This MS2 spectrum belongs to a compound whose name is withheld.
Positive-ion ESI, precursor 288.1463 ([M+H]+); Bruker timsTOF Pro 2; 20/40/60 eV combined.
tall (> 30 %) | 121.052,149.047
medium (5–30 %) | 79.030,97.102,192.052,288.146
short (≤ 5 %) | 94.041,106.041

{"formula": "C14H17N5O2", "smiles": "CC1(CNC(=O)c2nc(-c3cnccn3)no2)CCCC1"}
